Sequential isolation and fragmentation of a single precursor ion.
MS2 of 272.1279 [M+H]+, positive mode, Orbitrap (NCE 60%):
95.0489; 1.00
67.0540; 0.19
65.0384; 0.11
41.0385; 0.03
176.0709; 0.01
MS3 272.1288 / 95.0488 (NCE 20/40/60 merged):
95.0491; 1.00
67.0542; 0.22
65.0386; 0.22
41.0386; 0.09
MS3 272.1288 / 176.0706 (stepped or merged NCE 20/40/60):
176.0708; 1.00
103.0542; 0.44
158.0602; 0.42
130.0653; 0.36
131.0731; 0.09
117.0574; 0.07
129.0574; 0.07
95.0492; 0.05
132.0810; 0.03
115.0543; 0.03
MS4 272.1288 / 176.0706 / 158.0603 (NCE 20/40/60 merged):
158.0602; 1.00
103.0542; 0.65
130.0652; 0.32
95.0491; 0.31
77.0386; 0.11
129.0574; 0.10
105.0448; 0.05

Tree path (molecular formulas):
C16H18NO3+, minus C10H11NO2 gives C6H7O+
C16H18NO3+, minus C6H8O gives C10H10NO2+, minus H2O gives C10H8NO+
FORMULA: C16H17NO3
SMILES: c1ccc2c(c1C(=O)O)CCN(Cc1occc1C)C2
